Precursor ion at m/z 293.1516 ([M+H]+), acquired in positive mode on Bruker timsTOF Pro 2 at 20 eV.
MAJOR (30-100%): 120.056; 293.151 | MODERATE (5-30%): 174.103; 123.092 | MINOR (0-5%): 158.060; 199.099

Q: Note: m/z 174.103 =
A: C10H12N3+
Q: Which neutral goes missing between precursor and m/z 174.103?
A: C6H5N3
Q: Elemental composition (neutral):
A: C16H16N6
Q: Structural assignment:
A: CC(C)C(Nc1ccc(C#N)cn1)c1nnc2ccccn12
